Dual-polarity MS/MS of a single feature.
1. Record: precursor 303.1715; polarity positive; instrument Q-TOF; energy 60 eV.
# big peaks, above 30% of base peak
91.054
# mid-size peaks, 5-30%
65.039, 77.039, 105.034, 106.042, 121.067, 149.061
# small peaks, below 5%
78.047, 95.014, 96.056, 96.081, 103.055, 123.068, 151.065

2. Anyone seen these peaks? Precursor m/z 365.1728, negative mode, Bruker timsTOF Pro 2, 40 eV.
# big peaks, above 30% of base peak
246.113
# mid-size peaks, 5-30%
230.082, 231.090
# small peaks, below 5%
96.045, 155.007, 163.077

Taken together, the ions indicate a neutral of 320.1748 from 303.1715 as [M+H-H2O]+, 320.1746 from 365.1728 as [M+HCOO]-.
Formula:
C17H24N2O4
Major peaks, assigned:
from the [M+H-H2O]+ precursor, 121.067 C8H9O+, 106.042 C7H6O+, 105.034 C7H5O+, 91.054 C7H7+, 77.039 C6H5+
Give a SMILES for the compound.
Cc1ccc(C(=O)N2CCCC(O)(CC(=O)NC)C2)cc1OC
